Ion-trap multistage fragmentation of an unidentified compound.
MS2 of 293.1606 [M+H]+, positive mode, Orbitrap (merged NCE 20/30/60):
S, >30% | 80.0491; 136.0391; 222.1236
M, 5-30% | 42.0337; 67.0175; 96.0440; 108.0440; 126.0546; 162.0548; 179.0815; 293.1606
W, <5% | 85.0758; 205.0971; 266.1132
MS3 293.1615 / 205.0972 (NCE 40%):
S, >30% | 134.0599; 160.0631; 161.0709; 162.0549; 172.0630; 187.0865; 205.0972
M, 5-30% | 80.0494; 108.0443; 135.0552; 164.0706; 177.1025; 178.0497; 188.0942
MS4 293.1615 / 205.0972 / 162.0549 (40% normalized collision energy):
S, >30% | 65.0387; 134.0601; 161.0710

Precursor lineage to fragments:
C14H21N4O3+, minus C3H8N2O gives C11H13N2O2+, minus C2H5N gives C9H8NO2+
- Write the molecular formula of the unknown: C14H20N4O3
- Canonical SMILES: C1CN(C(=O)c2ccn(C)c(=O)c2)CCN1C(=O)NCC
